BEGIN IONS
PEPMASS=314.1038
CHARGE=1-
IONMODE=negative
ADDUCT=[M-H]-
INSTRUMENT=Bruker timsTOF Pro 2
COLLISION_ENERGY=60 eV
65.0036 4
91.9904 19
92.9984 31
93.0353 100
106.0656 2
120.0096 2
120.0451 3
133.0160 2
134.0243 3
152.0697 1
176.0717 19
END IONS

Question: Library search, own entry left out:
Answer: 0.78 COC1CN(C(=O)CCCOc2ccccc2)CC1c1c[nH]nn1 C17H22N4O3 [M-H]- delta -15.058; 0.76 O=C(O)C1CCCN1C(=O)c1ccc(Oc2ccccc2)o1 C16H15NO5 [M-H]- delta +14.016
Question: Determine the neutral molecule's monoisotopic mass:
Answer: 315.1107
Question: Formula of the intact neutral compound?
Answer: C17H17NO5
Question: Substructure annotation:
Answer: carboxylic acid; amide; benzene ring; piperidine; furan
Question: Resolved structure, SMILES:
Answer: O=C(O)C1CCCCN1C(=O)c1ccc(Oc2ccccc2)o1
